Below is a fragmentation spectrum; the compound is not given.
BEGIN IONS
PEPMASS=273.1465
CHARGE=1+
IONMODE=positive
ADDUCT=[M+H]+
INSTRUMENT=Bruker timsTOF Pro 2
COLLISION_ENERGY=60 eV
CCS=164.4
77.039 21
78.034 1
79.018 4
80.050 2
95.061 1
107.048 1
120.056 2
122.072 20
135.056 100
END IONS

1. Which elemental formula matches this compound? C13H16N6O
2. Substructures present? amide, pyrazole
3. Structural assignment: O=C(NC1CCCn2ncnc21)c1cc2n(n1)CCC2
